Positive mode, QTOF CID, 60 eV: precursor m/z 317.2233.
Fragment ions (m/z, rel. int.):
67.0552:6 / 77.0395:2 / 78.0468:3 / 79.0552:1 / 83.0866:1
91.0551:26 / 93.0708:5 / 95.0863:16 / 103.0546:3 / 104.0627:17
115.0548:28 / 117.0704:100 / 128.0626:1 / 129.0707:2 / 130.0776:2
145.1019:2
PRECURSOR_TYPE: [M+H]+. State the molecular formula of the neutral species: C19H28N2O2. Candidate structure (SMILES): C1CCC1c1ccc(CNC(=O)NCC2CCOC(C)C2)cc1.
